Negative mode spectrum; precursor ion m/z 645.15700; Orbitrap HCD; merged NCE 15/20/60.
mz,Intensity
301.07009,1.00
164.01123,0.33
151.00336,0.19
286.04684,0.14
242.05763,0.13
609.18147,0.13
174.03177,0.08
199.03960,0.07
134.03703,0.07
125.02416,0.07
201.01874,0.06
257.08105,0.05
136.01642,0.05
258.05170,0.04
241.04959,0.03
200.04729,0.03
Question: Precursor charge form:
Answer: [M+Cl]-
Question: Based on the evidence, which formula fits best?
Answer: C28H34O15
Question: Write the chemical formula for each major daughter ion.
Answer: 242.05763 C14H10O4-, 164.01123 C8H4O4-, 151.00336 C7H3O4-
Question: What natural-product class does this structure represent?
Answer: Shikimates and Phenylpropanoids; Flavonoids
Question: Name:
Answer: hesperidin
Question: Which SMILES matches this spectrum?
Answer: O(C)c1ccc(C2CC(=O)c3c(O)cc(OC4OC(COC5OC(C)C(O)C(O)C5O)C(O)C(O)C4O)cc3O2)cc1O
Question: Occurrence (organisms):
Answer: Citrus reticulata, Citrus deliciosa, Citrus unshiu and others
